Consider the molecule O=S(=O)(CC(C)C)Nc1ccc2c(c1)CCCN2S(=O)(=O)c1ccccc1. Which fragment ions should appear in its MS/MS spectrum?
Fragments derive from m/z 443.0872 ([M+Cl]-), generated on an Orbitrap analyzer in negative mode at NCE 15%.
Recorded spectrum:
mass/charge: 407.1097, 265.1006, 141.0008
Abund: 21, 12, 100
